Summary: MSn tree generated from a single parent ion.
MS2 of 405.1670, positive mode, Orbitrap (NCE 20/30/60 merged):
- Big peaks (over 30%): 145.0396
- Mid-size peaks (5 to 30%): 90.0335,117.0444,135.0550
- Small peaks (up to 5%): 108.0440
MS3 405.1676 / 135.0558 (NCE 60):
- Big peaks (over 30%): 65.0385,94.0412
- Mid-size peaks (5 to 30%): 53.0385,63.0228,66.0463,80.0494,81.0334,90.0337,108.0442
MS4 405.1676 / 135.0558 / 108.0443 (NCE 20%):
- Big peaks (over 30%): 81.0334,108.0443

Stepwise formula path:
C21H21N6O3+, minus C14H14N4O2 gives C7H7N2O+, minus CHN gives C6H6NO+
PRECURSOR_TYPE: [M+H]+
What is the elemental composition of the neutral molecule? C21H20N6O3
Deduced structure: O=C1COCC(CC2CN(C(=O)c3cccc(-n4cnnn4)c3)c3ccccc32)N1
